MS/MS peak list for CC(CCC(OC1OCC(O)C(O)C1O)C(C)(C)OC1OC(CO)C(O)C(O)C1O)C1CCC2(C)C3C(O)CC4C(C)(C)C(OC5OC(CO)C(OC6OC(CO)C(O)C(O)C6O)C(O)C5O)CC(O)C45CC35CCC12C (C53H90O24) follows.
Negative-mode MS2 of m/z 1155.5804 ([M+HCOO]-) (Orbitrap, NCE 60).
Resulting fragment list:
s above 30% of base peak at m/z 71.0134; 85.0291; 89.0240; 101.0240; 113.0242.
